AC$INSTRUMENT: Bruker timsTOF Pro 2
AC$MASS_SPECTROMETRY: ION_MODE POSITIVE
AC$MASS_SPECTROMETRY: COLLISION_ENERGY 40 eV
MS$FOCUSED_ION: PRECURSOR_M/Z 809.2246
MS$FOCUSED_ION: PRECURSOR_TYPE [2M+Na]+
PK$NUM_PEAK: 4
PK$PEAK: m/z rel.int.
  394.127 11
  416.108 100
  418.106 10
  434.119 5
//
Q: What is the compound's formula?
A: C18H23N3O3S2
